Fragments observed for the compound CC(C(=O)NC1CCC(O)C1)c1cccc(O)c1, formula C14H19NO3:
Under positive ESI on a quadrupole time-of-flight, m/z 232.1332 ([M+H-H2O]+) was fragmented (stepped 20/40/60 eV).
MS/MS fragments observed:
m/z | height
:--- | :---
67.055 | 7
77.039 | 29
84.081 | 13
91.054 | 16
93.070 | 11
103.054 | 21
121.065 | 100
134.096 | 3
166.086 | 18
232.134 | 62
